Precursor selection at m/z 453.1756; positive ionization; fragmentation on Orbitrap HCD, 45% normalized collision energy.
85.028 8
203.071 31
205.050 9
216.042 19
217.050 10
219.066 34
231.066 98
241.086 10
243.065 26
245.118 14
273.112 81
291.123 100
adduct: [M+H]+
formula: C22H28O10
class: Benzopyrans / 1-benzopyrans
np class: Polyketides; Chromanes; Chromones
name: 5-O-Methylvisammioside
smiles: COc1c2c(cc3oc(C)cc(=O)c13)OC(C(C)(C)OC1OC(CO)C(O)C(O)C1O)C2
main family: Apiaceae
